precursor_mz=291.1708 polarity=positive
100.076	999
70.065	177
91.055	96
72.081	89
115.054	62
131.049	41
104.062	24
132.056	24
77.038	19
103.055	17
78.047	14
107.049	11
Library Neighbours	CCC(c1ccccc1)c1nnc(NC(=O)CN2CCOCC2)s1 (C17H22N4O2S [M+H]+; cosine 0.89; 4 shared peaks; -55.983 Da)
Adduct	[M+H]+
Neutral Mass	290.1630
Candidate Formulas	C16H22N2O3 (+1.7 ppm), C14H19FN6 (-6.9 ppm), C16H25ClF2 (+7.7 ppm); 14 CHNOPSFCl formulas within 10 ppm
Formula	C16H22N2O3
Precursor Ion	C16H23N2O3+
Fragments	131.049 C9H7O+, 115.054 C9H7+, 100.076 C5H10NO+, 91.055 C7H7+, 72.081 C4H10N+, 70.065 C4H8N+
Diagnostic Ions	100.076 = methylene-morpholinium
Smiles	COc1cccc(C2(NC(=O)CN3CCOCC3)CC2)c1
Instrument	Bruker timsTOF Pro 2
Collision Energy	60 eV
Ccs	169.9
